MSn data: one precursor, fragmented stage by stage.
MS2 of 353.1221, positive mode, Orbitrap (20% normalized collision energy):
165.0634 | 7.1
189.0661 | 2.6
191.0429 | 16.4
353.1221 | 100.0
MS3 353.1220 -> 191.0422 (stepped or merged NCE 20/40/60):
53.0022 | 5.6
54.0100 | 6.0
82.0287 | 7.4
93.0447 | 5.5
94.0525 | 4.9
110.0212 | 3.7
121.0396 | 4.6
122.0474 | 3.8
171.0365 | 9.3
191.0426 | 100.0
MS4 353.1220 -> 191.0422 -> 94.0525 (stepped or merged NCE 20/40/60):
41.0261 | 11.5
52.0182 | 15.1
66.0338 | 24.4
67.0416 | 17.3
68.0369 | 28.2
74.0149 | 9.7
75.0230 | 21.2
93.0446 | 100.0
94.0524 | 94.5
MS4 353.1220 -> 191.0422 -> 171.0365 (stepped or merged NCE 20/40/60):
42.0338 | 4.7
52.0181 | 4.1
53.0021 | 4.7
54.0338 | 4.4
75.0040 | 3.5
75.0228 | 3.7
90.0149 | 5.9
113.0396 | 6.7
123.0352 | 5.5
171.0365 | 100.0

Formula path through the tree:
C16H16F3N4O2+ -(C9H10N2O)-> C7H6F3N2O+ -(C2F3O)-> C5H6N2+
C16H16F3N4O2+ -(C9H10N2O)-> C7H6F3N2O+ -(FH)-> C7H5F2N2O+
Q: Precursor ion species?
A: [M+H]+
Q: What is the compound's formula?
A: C16H15F3N4O2
Q: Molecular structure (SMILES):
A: Cc1nn(CC(F)(F)F)cc1C(=O)Nc1ccc2c(c1)C(=O)NCC2
